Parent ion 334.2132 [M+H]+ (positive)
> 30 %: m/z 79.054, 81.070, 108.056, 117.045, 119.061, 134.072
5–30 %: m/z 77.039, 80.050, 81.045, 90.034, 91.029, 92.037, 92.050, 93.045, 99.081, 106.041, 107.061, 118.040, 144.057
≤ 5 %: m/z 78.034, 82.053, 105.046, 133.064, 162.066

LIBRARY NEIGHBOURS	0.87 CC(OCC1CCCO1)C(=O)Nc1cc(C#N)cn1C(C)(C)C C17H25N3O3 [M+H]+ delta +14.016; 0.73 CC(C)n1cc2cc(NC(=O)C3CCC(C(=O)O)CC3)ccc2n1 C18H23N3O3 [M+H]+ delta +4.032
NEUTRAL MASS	333.2052
FORMULA	C18H27N3O3
FRAGMENTS	134.072 C7H8N3+; 108.056 C5H6N3+; 106.041 C5H4N3+; 99.081 C6H11O+; 93.045 C5H5N2+; 81.070 C6H9+; 80.050 C5H6N+; 79.054 C6H7+
SMILES	CC(OCC1CCCCO1)C(=O)Nc1cc(C#N)cn1C(C)(C)C
INSTRUMENT	Bruker timsTOF Pro 2
COLLISION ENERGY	60 eV
CCS	184.6
